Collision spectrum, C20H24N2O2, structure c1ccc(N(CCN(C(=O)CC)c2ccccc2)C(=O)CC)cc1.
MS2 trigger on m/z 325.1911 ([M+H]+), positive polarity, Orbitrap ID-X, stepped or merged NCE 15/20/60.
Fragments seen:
strong (>30%): 120.080 176.107
medium (5-30%): 57.033 251.154 269.165 325.191
